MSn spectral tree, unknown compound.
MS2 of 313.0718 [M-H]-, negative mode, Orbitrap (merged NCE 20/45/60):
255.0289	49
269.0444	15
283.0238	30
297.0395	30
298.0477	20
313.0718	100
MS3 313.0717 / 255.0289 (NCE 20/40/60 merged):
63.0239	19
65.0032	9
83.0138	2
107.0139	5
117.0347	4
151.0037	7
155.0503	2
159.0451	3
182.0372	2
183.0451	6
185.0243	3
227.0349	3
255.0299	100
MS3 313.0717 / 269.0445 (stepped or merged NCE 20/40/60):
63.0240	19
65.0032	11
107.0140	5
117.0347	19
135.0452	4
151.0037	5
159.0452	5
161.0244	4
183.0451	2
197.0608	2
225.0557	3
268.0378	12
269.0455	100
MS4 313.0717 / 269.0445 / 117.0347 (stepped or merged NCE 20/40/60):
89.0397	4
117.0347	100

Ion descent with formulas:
C17H13O6-, minus C3H6O gives C14H7O5-
C17H13O6-, minus C2H4O gives C15H9O5-, minus C7H4O4 gives C8H5O-
Suggest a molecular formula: C17H14O6
Predicted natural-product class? Shikimates and Phenylpropanoids; Flavonoids
Structure, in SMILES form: COc1cc(O)c2c(=O)cc(-c3ccc(O)c(OC)c3)oc2c1
Chemical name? Velutin
Producer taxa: Lethedon tannensis, Artemisia gmelinii, Vernonanthura nudiflora, Chromolaena meridensis, among others
